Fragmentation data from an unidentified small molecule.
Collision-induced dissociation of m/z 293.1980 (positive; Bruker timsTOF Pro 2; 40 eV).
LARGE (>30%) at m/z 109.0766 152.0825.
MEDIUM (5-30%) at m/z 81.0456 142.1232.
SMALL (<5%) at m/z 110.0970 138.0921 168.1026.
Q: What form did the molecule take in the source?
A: [M+H]+
Q: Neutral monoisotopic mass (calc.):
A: 292.1899
Q: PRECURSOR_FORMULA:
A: C15H25N4O2+
Q: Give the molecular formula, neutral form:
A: C15H24N4O2
Q: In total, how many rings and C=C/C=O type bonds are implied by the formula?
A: 6
Q: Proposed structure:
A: CCn1ccnc1CNC(=O)N1CC(C)(C)C2COCC21
